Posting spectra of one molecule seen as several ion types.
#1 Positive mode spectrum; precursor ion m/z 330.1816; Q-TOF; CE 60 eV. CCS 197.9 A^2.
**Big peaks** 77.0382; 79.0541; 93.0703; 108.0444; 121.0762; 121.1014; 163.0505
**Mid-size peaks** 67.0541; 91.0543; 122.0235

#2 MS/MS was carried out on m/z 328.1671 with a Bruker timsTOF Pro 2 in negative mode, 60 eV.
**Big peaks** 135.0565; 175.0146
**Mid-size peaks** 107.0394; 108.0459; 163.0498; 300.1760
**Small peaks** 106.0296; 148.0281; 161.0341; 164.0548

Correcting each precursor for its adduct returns 329.1743 from 330.1816 as [M+H]+, 329.1744 from 328.1671 as [M-H]-.
Anyone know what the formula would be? C18H23N3O3
Dominant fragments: from the [M+H]+ precursor, 163.0505 C8H7N2O2+, 108.0444 C6H6NO+, 93.0703 C7H9+, 79.0541 C6H7+, 77.0382 C6H5+
Structure, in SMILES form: Cn1c(=O)oc2ccc(NC(=O)C3CC4CCCC(C3)C4N)cc21
